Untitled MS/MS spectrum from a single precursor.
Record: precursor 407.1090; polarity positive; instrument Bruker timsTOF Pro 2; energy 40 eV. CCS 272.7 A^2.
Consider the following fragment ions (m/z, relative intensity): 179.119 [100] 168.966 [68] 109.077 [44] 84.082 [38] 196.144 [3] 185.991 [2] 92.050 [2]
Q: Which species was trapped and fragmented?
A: [M+H]+
Q: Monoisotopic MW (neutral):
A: 406.1004
Q: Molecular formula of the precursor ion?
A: C18H24BrN4O2+
Q: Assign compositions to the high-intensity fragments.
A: 179.119 C10H15N2O+, 168.966 C7H6Br+, 109.077 C6H9N2+
Q: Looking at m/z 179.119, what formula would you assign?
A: C10H15N2O+
Q: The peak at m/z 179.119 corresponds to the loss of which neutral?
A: C8H9BrN2O
Q: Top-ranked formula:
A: C18H23BrN4O2
Q: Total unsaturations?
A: 9
Q: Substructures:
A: urea; benzene ring; aryl bromide
Q: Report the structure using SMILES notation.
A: CC(C)c1nc(C2(NC(=O)NCc3ccc(Br)cc3)CCCC2)no1
